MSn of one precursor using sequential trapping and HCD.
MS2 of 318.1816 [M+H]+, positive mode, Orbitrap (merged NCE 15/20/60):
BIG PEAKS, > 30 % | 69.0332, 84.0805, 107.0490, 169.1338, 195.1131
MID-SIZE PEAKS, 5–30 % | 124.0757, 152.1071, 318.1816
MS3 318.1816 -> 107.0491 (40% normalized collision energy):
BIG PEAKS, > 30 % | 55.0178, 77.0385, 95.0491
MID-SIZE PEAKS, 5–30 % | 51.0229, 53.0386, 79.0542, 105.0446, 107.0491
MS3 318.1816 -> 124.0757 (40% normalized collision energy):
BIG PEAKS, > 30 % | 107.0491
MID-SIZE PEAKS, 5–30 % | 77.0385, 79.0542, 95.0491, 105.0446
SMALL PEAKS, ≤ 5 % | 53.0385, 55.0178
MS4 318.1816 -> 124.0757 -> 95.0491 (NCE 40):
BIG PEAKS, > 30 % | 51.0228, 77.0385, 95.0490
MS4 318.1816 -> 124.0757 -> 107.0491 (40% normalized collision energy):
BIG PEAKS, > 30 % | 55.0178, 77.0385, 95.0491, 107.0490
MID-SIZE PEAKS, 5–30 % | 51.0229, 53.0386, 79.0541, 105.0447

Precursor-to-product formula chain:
C17H24N3O3+ -(C10H17N3O2)-> C7H7O+
C17H24N3O3+ -(C10H14N2O2)-> C7H10NO+ -(CH3N)-> C6H7O+
C17H24N3O3+ -(C10H14N2O2)-> C7H10NO+ -(H3N)-> C7H7O+
Question: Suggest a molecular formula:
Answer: C17H23N3O3
Question: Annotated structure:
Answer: O=C(NCc1cccc(O)c1)NC1CCN(C(=O)C2CC2)CC1
